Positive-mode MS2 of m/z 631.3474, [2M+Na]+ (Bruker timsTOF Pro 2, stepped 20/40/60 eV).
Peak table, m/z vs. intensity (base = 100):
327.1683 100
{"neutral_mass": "304.1787", "formula": "C17H24N2O3", "precursor_ion": "C34H48N4NaO6+", "fragments": "327.1683 C17H24N2NaO3+", "rdbe": "7"}
